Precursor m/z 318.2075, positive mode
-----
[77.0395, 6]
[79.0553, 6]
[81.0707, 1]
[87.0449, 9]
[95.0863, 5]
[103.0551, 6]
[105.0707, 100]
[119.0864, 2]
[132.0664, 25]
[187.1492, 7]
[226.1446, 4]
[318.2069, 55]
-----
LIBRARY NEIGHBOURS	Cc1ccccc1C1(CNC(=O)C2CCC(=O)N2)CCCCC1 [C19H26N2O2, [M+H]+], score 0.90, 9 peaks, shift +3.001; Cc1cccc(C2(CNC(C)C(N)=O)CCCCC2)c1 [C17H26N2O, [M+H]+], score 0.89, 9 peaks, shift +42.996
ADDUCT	[M+H]+
CANDIDATE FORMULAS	C12H27N7OS (+1.4 ppm), C19H27NO3 (+3.6 ppm), C16H31NO3S (-7.1 ppm), C14H25F2N5O (-7.9 ppm), C12H24FN7O2 (+8.4 ppm); 12 CHNOPSFCl formulas within 10 ppm
FORMULA	C19H27NO3
FRAGMENTS	187.1492 C14H19+; 132.0664 C5H10NO3+; 105.0707 C8H9+; 103.0551 C8H7+; 95.0863 C7H11+; 87.0449 C4H7O2+; 79.0553 C6H7+; 77.0395 C6H5+
RDBE	7
SMILES	C1CCCCC1(CNC(=O)C1COCCO1)c1cccc(C)c1
INSTRUMENT	Bruker timsTOF Pro 2
COLLISION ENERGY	stepped 20/40/60 eV
CCS	177.0
